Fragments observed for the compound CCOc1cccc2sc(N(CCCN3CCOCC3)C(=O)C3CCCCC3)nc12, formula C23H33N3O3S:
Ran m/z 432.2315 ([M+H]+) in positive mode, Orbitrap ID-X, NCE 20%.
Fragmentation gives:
432.2307, 100; 345.1624, 15; 322.1580, 45; 235.0899, 13; 128.1069, 2
